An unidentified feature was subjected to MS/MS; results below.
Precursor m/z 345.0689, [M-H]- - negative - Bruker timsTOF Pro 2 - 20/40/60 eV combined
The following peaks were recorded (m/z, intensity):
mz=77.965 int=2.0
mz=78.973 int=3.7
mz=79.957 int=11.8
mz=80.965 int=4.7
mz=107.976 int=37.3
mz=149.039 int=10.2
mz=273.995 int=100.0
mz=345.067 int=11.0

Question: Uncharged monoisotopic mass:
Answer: 346.0754
Question: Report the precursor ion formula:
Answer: C14H18ClN2O4S-
Question: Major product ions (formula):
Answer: 273.995 C10H9ClNO4S-, 149.039 C4H9N2O2S-, 79.957 O3S-
Question: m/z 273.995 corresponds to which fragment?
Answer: C10H9ClNO4S-
Question: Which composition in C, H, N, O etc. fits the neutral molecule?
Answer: C14H19ClN2O4S
Question: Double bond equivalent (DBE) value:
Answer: 6
Question: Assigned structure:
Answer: O=C(O)C(CNS(=O)(=O)N1CCCC1)Cc1ccccc1Cl
